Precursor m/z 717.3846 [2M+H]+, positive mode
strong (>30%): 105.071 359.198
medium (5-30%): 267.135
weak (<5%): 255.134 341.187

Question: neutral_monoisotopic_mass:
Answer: 358.1893
Question: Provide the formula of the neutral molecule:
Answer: C20H26N2O4
Question: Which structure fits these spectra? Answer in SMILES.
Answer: Cc1ccc(CN2CC(C(=O)NC3CCC(C(=O)O)CC3)CC2=O)cc1
Question: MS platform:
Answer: Bruker timsTOF Pro 2
Question: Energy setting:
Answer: 40 eV
Question: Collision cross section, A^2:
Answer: 264.1
